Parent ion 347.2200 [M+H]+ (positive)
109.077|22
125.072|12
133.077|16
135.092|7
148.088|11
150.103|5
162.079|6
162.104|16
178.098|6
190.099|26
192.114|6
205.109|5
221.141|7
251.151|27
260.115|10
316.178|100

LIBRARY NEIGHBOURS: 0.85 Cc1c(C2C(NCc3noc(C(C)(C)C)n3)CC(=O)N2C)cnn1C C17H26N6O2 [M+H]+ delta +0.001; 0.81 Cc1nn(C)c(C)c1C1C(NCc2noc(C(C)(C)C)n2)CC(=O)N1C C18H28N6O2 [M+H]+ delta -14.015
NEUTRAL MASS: 346.2117
FORMULA: C17H26N6O2
SMILES: CCCCc1noc(CNC2CC(=O)N(C)C2c2cnn(C)c2C)n1
INSTRUMENT: Bruker timsTOF Pro 2
COLLISION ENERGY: 20/40/60 eV combined
CCS: 184.0
